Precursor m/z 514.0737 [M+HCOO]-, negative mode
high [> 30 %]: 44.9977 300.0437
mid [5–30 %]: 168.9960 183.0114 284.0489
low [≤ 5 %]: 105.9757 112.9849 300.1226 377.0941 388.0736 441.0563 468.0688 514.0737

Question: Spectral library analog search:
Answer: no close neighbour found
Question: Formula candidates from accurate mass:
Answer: C22H19N3O5S2 (-2.4 ppm), C10H17F6N3O11 (-2.6 ppm), C19H21Cl2F4N3S (-3.1 ppm); 194 CHNOPSFCl formulas within 5 ppm
Question: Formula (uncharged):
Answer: C22H19N3O5S2
Question: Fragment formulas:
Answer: 468.0688 C22H18N3O5S2-; 300.0437 C14H10N3O3S-; 284.0489 C14H10N3O2S-; 183.0114 C8H7O3S-; 168.9960 C7H5O3S-
Question: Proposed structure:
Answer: COc1cc2ncn(-c3cc(OCc4ccccc4S(C)(=O)=O)c(C#N)s3)c2cc1OC
Question: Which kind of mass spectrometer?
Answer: Orbitrap ID-X
Question: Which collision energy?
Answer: 15% (normalized)
